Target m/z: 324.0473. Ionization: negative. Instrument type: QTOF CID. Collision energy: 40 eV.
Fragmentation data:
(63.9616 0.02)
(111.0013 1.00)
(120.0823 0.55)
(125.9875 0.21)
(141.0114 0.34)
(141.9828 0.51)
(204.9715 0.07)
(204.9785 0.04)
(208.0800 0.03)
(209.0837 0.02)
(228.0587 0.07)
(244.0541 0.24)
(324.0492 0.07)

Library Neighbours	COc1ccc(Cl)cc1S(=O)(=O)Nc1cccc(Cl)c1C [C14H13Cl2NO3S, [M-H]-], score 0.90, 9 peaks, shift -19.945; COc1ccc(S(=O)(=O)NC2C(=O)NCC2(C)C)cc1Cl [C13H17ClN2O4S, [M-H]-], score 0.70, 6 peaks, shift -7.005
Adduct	[M-H]-
Formula	C15H16ClNO3S
Precursor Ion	C15H15ClNO3S-
Fragments	204.9715 C7H6ClO3S-; 141.0114 C7H6ClO-; 125.9875 C6H3ClO-; 120.0823 C8H10N-; 111.0013 C6H4Cl-
Groups	methoxy; aniline nitrogen; sulfonamide; benzene ring; aryl chloride
Name	5-chloro-N-(2,3-dimethylphenyl)-2-methoxybenzene-1-sulfonamide
Smiles	COc1ccc(Cl)cc1S(=O)(=O)Nc1cccc(C)c1C
